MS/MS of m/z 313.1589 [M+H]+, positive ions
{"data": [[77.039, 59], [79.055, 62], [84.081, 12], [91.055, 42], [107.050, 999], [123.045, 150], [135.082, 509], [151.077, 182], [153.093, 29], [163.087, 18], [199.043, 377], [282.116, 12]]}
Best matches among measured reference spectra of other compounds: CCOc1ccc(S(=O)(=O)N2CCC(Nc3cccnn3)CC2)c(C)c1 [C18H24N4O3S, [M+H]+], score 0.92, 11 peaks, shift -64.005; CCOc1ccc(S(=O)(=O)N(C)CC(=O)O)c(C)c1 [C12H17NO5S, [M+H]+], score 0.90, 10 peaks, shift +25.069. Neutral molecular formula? C15H24N2O3S. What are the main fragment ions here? 199.043 C9H11O3S+, 135.082 C9H11O+, 107.050 C7H7O+. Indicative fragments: 77.039 = phenyl. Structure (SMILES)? CCOc1ccc(S(=O)(=O)N2CCCC(NC)C2)c(C)c1. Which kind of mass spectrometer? Bruker timsTOF Pro 2. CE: 40 eV. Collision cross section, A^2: 174.3.
